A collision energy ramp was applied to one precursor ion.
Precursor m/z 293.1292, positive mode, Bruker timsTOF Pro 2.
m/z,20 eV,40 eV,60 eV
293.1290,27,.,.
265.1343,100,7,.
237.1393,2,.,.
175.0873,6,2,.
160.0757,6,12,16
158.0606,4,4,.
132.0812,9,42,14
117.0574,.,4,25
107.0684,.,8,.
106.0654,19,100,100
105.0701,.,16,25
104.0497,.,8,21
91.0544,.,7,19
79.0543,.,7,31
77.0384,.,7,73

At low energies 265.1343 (C17H17N2O+) dominates the spectrum; 106.0654 (C7H8N+) does so at high energies.
1. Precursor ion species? [M+H-CH3OH]+
2. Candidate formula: C19H20N2O3
3. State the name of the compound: 2-methoxy-N-(2-oxo-1-phenylpyrrolidin-3-yl)-2-phenylacetamide
4. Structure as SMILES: COC(C(=O)NC1CCN(c2ccccc2)C1=O)c1ccccc1
